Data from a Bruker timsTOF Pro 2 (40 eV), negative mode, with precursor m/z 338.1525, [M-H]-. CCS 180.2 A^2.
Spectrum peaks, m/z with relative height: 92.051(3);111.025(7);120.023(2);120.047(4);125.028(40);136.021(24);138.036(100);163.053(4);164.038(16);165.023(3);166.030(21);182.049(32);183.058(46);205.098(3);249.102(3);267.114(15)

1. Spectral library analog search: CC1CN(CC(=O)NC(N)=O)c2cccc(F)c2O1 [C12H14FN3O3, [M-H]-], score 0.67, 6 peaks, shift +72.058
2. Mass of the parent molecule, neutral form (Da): 339.1594
3. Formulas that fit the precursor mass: C16H22FN3O4 (+1.0 ppm), C11H22F5N3O3 (+4.8 ppm), C7H21F4N9S (+6.2 ppm), C9H25N9OS2 (-7.6 ppm); 42 CHNOPSFCl formulas within 10 ppm
4. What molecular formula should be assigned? C16H22FN3O4
5. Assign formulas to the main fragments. 183.058 C8H8FN2O2-, 138.036 C7H5FNO-, 136.021 C7H3FNO-, 125.028 C6H4FNO-, 111.025 C6H4FO-
6. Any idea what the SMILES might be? N(CC)C(=O)NC(=O)CNc1cc(F)ccc1OCC1CCCO1
